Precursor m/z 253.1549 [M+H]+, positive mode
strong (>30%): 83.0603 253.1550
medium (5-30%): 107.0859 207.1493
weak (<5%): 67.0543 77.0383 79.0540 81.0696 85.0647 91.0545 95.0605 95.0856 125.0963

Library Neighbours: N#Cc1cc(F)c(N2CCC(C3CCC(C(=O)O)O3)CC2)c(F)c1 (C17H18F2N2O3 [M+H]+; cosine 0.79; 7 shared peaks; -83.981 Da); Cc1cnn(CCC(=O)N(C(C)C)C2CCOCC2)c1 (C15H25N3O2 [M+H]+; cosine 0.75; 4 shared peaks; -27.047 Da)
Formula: C13H20N2O3
Fragments: 207.1493 C12H19N2O+, 107.0859 C8H11+, 91.0545 C7H7+, 83.0603 C4H7N2+, 79.0540 C6H7+
Smiles: Cc1cnn(C(C)(CC2CCOCC2)C(=O)O)c1
Instrument: Bruker timsTOF Pro 2
Collision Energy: stepped 20/40/60 eV
Ccs: 157.1
